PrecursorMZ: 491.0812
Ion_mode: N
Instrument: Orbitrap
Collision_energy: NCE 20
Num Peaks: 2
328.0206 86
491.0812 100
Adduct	[M-H]-
Candidate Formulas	C25H18FN2O6P (-0.4 ppm), C13H25ClF4N4O5S2 (-1.3 ppm), C22H20O13 (-3.9 ppm), C30H15F3N2S (-4.7 ppm); 267 CHNOPSFCl formulas within 5 ppm
Formula	C22H20O13
Class	Hydrolyzable tannins
Groups	phenol, alcohol, methoxy, glycoside, benzene ring
Smiles	COc1c(O)cc2c(=O)oc3c(OC)c(OC4OC(CO)C(O)C(O)C4O)cc4c(=O)oc1c2c34
Name	3,3'-Di-O-Methylellagic Acid 4'-Glucoside
Reported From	Tamarix senegalensis, Tamarix nilotica, Tamarix aphylla
